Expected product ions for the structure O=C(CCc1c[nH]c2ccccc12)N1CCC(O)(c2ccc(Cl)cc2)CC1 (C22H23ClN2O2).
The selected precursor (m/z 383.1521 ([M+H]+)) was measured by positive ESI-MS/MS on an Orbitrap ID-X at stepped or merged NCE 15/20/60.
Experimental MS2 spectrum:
55.0176	7
56.0492	4
130.0650	100
142.0776	15
156.0807	5
172.0759	16
177.0468	28
194.0732	15
201.1023	38
213.1024	17
365.1412	52
383.1519	6
